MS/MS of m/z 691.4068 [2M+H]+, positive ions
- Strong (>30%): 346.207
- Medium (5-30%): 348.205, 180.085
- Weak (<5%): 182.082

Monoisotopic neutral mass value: 345.1987
What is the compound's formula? C18H27N5S
Which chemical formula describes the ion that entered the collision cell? C36H55N10S2+
Which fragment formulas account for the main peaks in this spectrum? 346.207 C18H28N5S+, 180.085 C10H14NS+
Which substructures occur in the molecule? secondary amine, thiazole
Candidate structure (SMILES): Cc1nnc2n1CC(CNCc1csc(C3CCCCC3)n1)CC2
Instrument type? Bruker timsTOF Pro 2
Which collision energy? stepped 20/40/60 eV
Collision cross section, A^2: 273.9
